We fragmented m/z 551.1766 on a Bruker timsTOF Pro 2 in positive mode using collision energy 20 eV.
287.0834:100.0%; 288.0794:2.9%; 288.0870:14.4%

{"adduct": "[2M+Na]+", "formula": "C13H16N2O2S", "rdbe": "7"}
